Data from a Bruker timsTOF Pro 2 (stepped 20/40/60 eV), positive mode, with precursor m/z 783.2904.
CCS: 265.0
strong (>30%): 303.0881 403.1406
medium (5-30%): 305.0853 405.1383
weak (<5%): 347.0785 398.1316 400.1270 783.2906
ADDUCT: [2M+Na]+
FORMULA: C19H25ClN2O4
PRECURSOR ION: C38H50Cl2N4NaO8+
